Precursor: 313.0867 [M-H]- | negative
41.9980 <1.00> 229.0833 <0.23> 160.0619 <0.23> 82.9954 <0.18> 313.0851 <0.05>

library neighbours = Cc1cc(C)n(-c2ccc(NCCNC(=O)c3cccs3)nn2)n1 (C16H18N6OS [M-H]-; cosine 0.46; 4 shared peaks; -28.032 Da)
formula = C14H14N6OS
fragments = 229.0833 C10H9N6O-, 160.0619 C7H6N5-, 82.9954 C4H3S-, 41.9980 CNO-
diagnostic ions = 41.9980 = cyanate
smiles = O=C(NCCNc1ccc(-n2cccn2)nn1)c1cccs1
instrument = Orbitrap ID-X
collision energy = 30% (normalized)
